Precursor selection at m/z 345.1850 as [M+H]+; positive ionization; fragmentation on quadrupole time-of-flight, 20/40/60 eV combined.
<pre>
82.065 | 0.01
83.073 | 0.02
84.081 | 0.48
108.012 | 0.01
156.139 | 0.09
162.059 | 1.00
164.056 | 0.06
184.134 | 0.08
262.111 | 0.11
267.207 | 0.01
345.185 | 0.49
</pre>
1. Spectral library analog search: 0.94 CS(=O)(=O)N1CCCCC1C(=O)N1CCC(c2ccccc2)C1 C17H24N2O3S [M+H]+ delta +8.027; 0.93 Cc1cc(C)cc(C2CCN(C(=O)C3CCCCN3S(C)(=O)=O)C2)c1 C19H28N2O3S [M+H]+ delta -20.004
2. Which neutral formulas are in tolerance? C16H28N2O4S (+2.2 ppm), C17H21FN6O (+4.8 ppm), C16H29ClN4S (-7.0 ppm), C11H26F2N6O2S (-8.4 ppm); 52 CHNOPSFCl formulas within 10 ppm
3. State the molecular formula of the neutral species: C16H28N2O4S
4. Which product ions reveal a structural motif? 84.081 = tetrahydropyridinium (piperidine type)
5. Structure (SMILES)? CS(=O)(=O)N1CCCCC1C(=O)N1CCC(C2CCOCC2)C1
